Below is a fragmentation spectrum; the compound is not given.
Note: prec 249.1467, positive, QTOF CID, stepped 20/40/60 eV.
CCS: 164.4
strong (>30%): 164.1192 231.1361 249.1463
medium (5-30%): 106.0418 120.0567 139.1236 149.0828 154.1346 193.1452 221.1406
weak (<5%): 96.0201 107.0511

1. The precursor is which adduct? [M+H]+
2. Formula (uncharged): C11H16N6O
3. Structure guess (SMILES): c1(C(=O)Nc2cc(CCC(C)C)n[nH]2)c[nH]nn1
